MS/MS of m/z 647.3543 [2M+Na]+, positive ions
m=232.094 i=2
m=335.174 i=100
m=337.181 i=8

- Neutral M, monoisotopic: 312.1838
- Which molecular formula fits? C19H24N2O2
- MS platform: Bruker timsTOF Pro 2
- Collision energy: 20 eV
- Collision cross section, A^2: 260.4
